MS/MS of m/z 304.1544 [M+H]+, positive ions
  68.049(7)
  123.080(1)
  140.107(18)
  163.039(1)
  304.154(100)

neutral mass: 303.1471
candidate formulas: C17H21NO4 (+0.2 ppm), C11H22N5O3P (+3.6 ppm), C18H22FNS (+4.7 ppm); 13 CHNOPSFCl formulas within 5 ppm
formula: C17H21NO4
fragments: 140.107 C8H14NO+; 68.049 C4H6N+
smiles: COC(=O)c1ccc(C(=O)N2C3CCC2CC(OC)C3)cc1
instrument: Orbitrap ID-X
collision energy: 20% (normalized)
